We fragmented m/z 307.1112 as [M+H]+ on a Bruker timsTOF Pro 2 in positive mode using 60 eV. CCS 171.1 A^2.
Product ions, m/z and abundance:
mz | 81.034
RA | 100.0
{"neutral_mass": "306.1038", "formula": "C15H18N2O3S", "smiles": "CCOC(=O)c1csc(C2CCCN2Cc2ccco2)n1", "name": "ethyl 2-{1-[(furan-2-yl)methyl]pyrrolidin-2-yl}-1,3-thiazole-4-carboxylate"}
